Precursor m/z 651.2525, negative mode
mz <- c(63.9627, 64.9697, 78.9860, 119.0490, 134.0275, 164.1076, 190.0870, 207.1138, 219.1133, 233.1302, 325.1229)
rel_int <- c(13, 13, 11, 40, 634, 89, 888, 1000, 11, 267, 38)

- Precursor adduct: [2M-H]-
- Formula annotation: C15H22N2O4S
- Translate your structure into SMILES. CC(CCc1ccc(O)cc1)NC(=O)N1CCS(=O)(=O)CC1
- Instrument: Bruker timsTOF Pro 2
- Energy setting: 60 eV
- CCS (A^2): 240.7
